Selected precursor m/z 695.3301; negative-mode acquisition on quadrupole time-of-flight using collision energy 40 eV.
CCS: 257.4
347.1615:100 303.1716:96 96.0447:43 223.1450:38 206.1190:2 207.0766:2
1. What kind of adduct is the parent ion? [2M-H]-
2. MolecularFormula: C18H24N2O5
3. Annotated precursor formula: C36H47N4O10-
4. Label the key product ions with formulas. 347.1615 C18H23N2O5-, 303.1716 C17H23N2O3-, 223.1450 C12H19N2O2-, 96.0447 C5H6NO-
5. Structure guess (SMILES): C1CCCCCC1N1CC(C(=O)NCc2ccc(C(=O)O)o2)CC1=O
